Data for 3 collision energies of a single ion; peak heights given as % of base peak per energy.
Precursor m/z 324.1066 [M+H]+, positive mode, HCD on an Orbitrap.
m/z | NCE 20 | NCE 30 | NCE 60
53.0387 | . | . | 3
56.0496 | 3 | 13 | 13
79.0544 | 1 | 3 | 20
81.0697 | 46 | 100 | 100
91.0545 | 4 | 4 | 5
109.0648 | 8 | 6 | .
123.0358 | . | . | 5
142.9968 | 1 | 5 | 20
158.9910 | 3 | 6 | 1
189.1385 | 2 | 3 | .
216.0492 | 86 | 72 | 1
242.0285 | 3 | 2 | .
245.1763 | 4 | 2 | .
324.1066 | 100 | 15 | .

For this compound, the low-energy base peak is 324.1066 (C16H19FNO3S+) and the high-energy base peak is 81.0697 (C6H9+).
{"fragments": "216.0492 C9H11FNO2S+, 142.9968 C6H4FOS+, 81.0697 C6H9+, 79.0544 C6H7+, 56.0496 C3H6N+", "formula": "C16H18FNO3S", "smiles": "C1(S(=O)(=O)c2ccc(F)cc2)CN(C(=O)C2CC=CCC2)C1"}
